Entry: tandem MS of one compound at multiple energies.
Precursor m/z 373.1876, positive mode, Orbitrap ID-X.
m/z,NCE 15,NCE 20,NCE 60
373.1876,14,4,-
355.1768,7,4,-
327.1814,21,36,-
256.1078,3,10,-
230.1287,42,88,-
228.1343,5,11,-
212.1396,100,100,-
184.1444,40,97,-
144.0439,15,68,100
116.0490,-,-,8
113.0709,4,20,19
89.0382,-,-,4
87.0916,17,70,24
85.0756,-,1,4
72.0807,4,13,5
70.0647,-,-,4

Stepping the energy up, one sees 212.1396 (C10H18N3O2+) lose its lead to 144.0439 (C9H6NO+).
ADDUCT: [M+H]+
FRAGMENTS: 327.1814 C18H23N4O2+; 256.1078 C14H14N3O2+; 230.1287 C13H16N3O+; 228.1343 C10H18N3O3+; 212.1396 C10H18N3O2+; 184.1444 C9H18N3O+; 144.0439 C9H6NO+; 113.0709 C5H9N2O+
FORMULA: C19H24N4O4
SMILES: CC(C)C(NC(=O)N1CCN(C(=O)c2cc3ccccc3[nH]2)CC1)C(=O)O
